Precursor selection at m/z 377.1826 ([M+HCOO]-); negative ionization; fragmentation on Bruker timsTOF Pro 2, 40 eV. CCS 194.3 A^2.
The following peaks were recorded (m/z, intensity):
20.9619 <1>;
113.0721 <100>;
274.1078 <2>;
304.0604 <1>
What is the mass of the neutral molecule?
332.1848
Which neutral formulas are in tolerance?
C17H24N4O3 (-1.3 ppm), C11H25N8O2P (+1.8 ppm), C12H24F4N4O2 (+2.6 ppm), C13H20N10O (+6.7 ppm), C17H24F4N2 (-9.5 ppm); 26 CHNOPSFCl formulas within 10 ppm
Suggest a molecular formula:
C17H24N4O3
MS2 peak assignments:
113.0721 C5H9N2O-
Which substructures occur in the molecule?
amide, urea, pyridine, pyrrolidine
Candidate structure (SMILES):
NC(=O)C1CCN(C(=O)NCc2cccnc2OC2CCCC2)C1
